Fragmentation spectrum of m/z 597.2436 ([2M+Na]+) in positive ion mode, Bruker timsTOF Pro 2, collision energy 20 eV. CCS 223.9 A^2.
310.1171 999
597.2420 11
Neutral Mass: 287.1270
Formula: C15H17N3O3
Fragments: 310.1171 C15H17N3NaO3+
Rdbe: 9
